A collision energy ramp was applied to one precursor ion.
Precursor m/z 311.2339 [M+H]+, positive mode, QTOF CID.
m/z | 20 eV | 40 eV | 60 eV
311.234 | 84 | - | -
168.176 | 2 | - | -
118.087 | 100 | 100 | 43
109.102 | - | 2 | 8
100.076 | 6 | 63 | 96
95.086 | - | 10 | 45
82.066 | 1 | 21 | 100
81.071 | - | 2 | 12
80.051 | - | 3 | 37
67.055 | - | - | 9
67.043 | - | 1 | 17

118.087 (C5H12NO2+) dominates at low energy and 82.066 (C5H8N+) at high energy.
Fragments	118.087 C5H12NO2+, 100.076 C5H10NO+, 95.086 C7H11+, 82.066 C5H8N+, 81.071 C6H9+, 80.051 C5H6N+, 67.043 C4H5N+
Formula	C17H30N2O3
Smiles	O=C(NC1CCC2(CCCCC2)CC1)N1CC(O)CC1CO
